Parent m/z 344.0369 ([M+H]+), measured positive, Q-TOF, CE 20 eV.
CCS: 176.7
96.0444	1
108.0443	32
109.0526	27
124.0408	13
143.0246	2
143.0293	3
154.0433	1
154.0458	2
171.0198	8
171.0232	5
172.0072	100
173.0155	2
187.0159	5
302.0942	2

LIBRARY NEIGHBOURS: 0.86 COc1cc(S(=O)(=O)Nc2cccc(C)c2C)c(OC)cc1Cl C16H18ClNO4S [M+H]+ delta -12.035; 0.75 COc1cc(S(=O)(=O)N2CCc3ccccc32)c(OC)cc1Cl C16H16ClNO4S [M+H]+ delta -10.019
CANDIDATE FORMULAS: C9H17ClF3NO3S2 (+1.7 ppm), C14H14ClNO5S (+4.4 ppm), C11H10ClN5O6 (-6.8 ppm), C12H13F4NO2S2 (-8.0 ppm); 113 CHNOPSFCl formulas within 10 ppm
FORMULA: C14H14ClNO5S
FRAGMENTS: 172.0072 C6H6NO3S+; 109.0526 C6H7NO+; 108.0443 C6H6NO+
RDBE: 8
NAME: 4-chloro-N-(3-hydroxyphenyl)-2,5-dimethoxybenzene-1-sulfonamide
SMILES: c1c(O)cccc1NS(=O)(=O)c1cc(OC)c(Cl)cc1OC
